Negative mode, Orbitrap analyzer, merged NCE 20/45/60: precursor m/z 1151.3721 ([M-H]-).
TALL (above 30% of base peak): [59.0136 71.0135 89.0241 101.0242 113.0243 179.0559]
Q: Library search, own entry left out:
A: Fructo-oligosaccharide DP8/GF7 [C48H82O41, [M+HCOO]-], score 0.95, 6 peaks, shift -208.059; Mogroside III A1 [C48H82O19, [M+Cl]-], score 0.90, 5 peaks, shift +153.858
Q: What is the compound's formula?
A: C42H72O36
Q: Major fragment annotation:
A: 179.0559 C6H11O6-, 113.0243 C5H5O3-, 101.0242 C4H5O3-, 89.0241 C3H5O3-, 71.0135 C3H3O2-, 59.0136 C2H3O2-
Q: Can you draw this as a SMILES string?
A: OCC1OC(OC2(COC3(COC4(COC5(COC6(COC7(CO)OC(CO)C(O)C7O)OC(CO)C(O)C6O)OC(CO)C(O)C5O)OC(CO)C(O)C4O)OC(CO)C(O)C3O)OC(CO)C(O)C2O)C(O)C(O)C1O
Q: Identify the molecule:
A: 1-Kestoheptaose
